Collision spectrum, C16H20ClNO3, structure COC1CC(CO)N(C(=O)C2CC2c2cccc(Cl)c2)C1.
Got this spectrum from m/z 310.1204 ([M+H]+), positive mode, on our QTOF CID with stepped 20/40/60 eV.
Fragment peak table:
**S (>30%)** 310.1215 144.0577 132.1026 115.0549 114.0920
**M (5-30%)** 292.1105 179.0264 161.0163 143.0494 116.0623 100.0763 82.0660
**W (<5%)** 151.0316 126.0474 125.0154 80.0496
